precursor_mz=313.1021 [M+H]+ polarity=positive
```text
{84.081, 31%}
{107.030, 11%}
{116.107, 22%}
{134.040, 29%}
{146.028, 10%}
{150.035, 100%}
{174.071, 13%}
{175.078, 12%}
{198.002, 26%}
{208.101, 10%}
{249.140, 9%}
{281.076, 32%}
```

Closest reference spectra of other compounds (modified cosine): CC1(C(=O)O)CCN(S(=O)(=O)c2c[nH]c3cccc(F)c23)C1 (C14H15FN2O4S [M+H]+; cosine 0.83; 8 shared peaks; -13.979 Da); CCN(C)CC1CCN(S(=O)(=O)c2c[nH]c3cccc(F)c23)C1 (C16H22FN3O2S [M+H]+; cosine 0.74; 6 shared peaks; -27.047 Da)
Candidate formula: C14H17FN2O3S
Fragment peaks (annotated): 281.076 C13H14FN2O2S+, 198.002 C8H5FNO2S+, 134.040 C8H5FN+, 116.107 C6H14NO+, 84.081 C5H10N+
Detected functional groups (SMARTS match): methoxy, sulfonamide, benzene ring, indole, aryl fluoride
Enter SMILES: C=CCN(CCOC)S(=O)(=O)c1c[nH]c2cccc(F)c12
MS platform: Bruker timsTOF Pro 2
Which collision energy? stepped 20/40/60 eV
CCS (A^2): 160.7
